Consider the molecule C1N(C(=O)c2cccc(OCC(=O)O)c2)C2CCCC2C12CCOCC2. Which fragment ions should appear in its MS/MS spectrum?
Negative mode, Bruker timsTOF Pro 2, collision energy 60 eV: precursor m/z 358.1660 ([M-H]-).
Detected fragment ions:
Big peaks [> 30 %]: m/z 300.160 [C18H22NO3-]
Mid-size peaks [5–30 %]: m/z 202.087 [C12H12NO2-],148.040 [C8H6NO2-],298.145 [C18H20NO3-],93.035 [C6H5O-]
Small peaks [≤ 5 %]: m/z 121.030 [C7H5O2-],232.099 [C13H14NO3-],92.025 [C6H4O-]
CCS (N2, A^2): 250.7
